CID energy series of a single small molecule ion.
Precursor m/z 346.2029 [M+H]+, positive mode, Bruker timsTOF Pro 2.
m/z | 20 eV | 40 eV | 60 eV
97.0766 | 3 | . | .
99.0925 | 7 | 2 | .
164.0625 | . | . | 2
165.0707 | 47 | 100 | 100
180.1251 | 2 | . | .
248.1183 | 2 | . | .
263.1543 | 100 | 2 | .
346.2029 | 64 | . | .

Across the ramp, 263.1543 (C18H19N2+) is the base peak at the low end and 165.0707 (C13H9+) at the high end.
{"fragments": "263.1543 C18H19N2+; 165.0707 C13H9+", "formula": "C21H23N5", "smiles": "Cn1cnnc1CN1CCN(C2c3ccccc3-c3ccccc32)CC1"}
